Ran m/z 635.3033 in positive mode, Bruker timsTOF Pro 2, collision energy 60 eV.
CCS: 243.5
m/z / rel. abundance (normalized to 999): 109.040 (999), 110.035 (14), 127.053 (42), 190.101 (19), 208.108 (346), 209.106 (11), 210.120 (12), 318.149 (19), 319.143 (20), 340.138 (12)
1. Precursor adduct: [2M+H]+
2. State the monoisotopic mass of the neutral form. 317.1488
3. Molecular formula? C15H19N5O3
4. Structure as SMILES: CC1OCCN(C(=O)c2cn(C)cn2)C1c1nc(C2CC2)no1
5. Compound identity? (2R,3S)-3-(3-cyclopropyl-1,2,4-oxadiazol-5-yl)-2-methyl-4-(1-methyl-1H-imidazole-4-carbonyl)morpholine
